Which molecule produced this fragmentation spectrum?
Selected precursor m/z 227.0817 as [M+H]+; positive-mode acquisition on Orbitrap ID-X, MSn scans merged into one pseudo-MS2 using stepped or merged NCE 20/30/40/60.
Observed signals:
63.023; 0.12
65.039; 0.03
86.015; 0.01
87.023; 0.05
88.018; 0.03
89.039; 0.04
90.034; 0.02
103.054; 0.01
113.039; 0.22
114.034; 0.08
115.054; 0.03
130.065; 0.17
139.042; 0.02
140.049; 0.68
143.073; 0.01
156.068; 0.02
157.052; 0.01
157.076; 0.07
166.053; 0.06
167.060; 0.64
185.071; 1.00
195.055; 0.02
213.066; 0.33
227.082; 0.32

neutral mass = 226.0742
precursor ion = C13H11N2O2+
fragments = 213.066 C12H9N2O2+; 185.071 C11H9N2O+; 167.060 C11H7N2+
formula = C13H10N2O2
rdbe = 10
class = Harmala alkaloids
np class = Alkaloids; Tryptophan alkaloids
groups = ester, methoxy, benzene ring, pyridine, indole
smiles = COC(=O)c1nccc2c1[nH]c1ccccc12
name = Methyl 9H-pyrido(3,4-b)indole-1-carboxylate
reported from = Picrasma quassioides, Eurycoma longifolia, Ailanthus altissima and others
